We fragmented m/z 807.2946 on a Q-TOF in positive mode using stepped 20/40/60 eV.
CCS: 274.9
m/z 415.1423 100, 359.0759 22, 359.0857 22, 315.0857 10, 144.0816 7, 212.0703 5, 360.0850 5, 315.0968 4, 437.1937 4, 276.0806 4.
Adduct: [2M+Na]+
Neutral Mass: 392.1518
Formula: C18H24N4O4S
Smiles: CC(C)(C)OC(=O)NCc1ccc2c(c1)CCC2NS(=O)(=O)c1cn[nH]c1
